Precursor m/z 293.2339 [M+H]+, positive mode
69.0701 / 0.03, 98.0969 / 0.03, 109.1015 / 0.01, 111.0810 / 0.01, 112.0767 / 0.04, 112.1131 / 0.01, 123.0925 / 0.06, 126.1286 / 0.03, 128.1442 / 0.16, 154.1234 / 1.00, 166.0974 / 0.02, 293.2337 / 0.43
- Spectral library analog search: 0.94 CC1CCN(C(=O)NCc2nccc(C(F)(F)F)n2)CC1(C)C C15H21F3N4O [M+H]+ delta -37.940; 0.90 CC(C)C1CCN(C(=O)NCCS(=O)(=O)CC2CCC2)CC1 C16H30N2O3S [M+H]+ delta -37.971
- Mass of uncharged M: 292.2263
- Formulas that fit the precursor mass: C16H28N4O (+1.1 ppm), C13H29FN4O2 (-2.8 ppm), C9H25FN10 (+6.3 ppm); 6 CHNOPSFCl formulas within 10 ppm
- What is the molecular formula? C16H28N4O
- Compound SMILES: C(CNC(=O)N1CCC(C)CC(C)C1)c1cnn(C)c1C
- Which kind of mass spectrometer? Bruker timsTOF Pro 2
- CE: 20 eV
- CCS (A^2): 172.6
